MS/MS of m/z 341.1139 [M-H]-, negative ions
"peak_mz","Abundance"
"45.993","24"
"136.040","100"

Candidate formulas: C18H18N2O5 (-1.2 ppm), C11H24ClN4O4P (-3.5 ppm), C15H19FN2O6 (-4.5 ppm); 35 CHNOPSFCl formulas within 5 ppm
Give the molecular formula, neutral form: C18H18N2O5
Interpreted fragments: 136.040 C7H6NO2-; 45.993 NO2-
Can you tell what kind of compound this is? Carboxylic acids and derivatives / Amino acids, peptides, and analogues
Candidate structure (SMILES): CCOC(=O)C(Cc1ccc([N+](=O)[O-])cc1)NC(=O)c1ccccc1
MS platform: Orbitrap ID-X
CE: NCE 60%
